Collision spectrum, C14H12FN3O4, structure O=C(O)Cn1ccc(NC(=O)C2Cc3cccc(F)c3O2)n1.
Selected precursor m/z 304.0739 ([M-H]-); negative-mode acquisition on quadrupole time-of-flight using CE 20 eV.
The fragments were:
strong (>30%): 180.0463 [C9H7FNO2-]
medium (5-30%): 136.0517 [C6H6N3O-] 163.0207 [C9H4FO2-] 218.0618 232.0655 [C12H9FN2O2-] 260.0829 [C13H11FN3O2-] 304.0727 [C14H11FN3O4-]
weak (<5%): 137.0407 [C8H6FO-]
